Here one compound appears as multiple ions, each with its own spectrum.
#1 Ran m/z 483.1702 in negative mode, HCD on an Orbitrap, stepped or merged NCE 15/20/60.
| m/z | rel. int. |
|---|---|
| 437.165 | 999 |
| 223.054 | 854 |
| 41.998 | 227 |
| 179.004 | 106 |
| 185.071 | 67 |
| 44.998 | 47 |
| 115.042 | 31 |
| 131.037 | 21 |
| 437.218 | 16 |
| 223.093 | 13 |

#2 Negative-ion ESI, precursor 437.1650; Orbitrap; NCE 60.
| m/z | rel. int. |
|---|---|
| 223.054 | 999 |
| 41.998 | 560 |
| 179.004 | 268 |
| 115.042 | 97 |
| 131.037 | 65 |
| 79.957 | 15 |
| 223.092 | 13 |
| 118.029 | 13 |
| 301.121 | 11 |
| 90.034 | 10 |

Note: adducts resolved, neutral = 438.1720 from 483.1702 as [M+HCOO]-, 438.1723 from 437.1650 as [M-H]-.
Q: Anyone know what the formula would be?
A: C23H26N4O3S
Q: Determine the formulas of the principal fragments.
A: from the [M-H]- precursor, 223.054 C10H11N2O2S-, 115.042 C8H5N-, 41.998 CNO-
Q: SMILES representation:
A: CCn1c(C(=O)NCCc2c[nH]c3ccccc23)cc2cc(S(=O)(=O)N(C)C)ccc21
Q: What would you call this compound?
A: 5-(DIMETHYLSULFAMOYL)-1-ETHYL-N-[2-(1H-INDOL-3-YL)ETHYL]-1H-INDOLE-2-CARBOXAMIDE
